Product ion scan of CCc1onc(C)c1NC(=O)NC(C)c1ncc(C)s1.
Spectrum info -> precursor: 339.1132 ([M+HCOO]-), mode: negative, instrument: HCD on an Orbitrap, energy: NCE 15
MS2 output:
mz,intensity,formula
44.9977,37,
72.0449,3,C3H6NO-
84.0450,5,C4H6NO-
125.0715,4,C6H9N2O-
167.0278,13,C7H7N2OS-
252.0806,35,
293.1071,100,C13H17N4O2S-
